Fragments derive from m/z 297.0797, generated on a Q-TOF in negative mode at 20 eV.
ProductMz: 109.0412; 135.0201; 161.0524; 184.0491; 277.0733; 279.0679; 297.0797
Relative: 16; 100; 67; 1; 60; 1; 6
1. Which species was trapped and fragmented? [M-H]-
2. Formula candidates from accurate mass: C15H11FN4O2 (+1.3 ppm), C11H16F2O7 (+1.9 ppm), C9H16ClFN4O4 (+8.6 ppm), C13H10F4N4 (+9.5 ppm); 43 CHNOPSFCl formulas within 10 ppm
3. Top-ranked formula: C15H11FN4O2
4. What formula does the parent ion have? C15H10FN4O2-
5. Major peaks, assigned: 277.0733 C15H9N4O2-; 161.0524 C9H6FN2-; 135.0201 C6H3N2O2-; 109.0412 C5H5N2O-
6. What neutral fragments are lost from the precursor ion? FH (hydrogen fluoride) to 277.0733
7. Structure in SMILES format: O=C(Nc1ccncc1O)c1c[nH]nc1-c1ccccc1F
